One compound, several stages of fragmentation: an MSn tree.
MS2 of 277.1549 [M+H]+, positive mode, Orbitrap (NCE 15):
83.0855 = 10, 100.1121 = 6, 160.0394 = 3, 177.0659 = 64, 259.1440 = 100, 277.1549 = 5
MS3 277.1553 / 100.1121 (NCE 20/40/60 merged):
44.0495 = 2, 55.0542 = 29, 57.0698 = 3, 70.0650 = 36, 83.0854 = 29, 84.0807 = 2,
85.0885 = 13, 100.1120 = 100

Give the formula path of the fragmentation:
C15H21N2O3+, minus C9H7NO3 gives C6H14N+
Question: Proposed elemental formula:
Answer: C15H20N2O3
Question: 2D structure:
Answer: CC(C)(O)C(C)(C)NC(=O)Cc1noc2ccccc12
